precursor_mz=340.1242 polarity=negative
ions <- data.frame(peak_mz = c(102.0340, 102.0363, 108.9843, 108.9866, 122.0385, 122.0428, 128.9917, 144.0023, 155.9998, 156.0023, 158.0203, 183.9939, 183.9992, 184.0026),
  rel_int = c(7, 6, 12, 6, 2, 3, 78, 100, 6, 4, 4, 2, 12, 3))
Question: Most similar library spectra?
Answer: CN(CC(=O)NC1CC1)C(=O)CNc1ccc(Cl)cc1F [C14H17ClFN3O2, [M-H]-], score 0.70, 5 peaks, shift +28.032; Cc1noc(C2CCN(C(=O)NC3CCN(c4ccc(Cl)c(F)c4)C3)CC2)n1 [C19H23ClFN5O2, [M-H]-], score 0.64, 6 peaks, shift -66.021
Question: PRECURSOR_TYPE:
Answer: [M-H]-
Question: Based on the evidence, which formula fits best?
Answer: C16H21ClFN3O2
Question: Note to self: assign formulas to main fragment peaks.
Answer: 183.9992 C8H4ClFNO-, 158.0203 C7H6ClFN-, 156.0023 C7H4ClFN-, 144.0023 C6H4ClFN-, 128.9917 C6H3ClF-, 108.9843 C6H2Cl-, 102.0340 C7H4N-
Question: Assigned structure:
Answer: CC(NC(=O)CNc1ccc(Cl)c(F)c1)C(=O)N1CCCCC1
Question: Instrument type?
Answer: Bruker timsTOF Pro 2
Question: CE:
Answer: 60 eV
Question: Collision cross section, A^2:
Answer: 183.2
